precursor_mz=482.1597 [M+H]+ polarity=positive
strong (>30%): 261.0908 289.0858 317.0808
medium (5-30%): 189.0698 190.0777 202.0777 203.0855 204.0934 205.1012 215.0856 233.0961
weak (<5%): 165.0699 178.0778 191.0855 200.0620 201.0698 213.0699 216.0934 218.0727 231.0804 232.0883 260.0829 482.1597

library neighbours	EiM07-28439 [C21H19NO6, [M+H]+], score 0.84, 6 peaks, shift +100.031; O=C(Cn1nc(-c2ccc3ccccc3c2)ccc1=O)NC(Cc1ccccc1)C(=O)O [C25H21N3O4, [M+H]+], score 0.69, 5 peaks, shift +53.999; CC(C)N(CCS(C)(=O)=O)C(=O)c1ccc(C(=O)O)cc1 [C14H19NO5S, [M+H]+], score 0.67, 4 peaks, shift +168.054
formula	C29H23NO6
fragments	317.0808 C20H13O4+; 289.0858 C19H13O3+; 261.0908 C18H13O2+; 233.0961 C17H13O+
rdbe	19
class	Organic acids and derivatives > Carboxylic acids and derivatives
smiles	Cc1c(CC(=O)NC(Cc2ccccc2)C(=O)O)c(=O)oc2cc3occ(-c4ccccc4)c3cc12
name	EiM07-29223
instrument	Orbitrap ID-X, MSn scans merged into one pseudo-MS2
collision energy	merged NCE 15/20/40/60
